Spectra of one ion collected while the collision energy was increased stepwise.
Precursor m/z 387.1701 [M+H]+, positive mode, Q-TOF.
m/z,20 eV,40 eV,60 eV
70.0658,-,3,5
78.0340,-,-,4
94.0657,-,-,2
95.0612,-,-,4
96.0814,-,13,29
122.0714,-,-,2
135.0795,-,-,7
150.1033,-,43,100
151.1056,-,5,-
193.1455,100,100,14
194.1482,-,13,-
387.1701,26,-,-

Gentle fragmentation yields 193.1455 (C10H17N4+) as the main ion, while stronger fragmentation makes 150.1033 (C8H12N3+) the main ion.
FRAGMENTS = 193.1455 C10H17N4+; 150.1033 C8H12N3+; 96.0814 C6H10N+
FORMULA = C19H23ClN6O
SMILES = c1(CCN2CCC(c3n[nH]c(CC)n3)CC2)nc(-c2ccc(Cl)cc2)no1
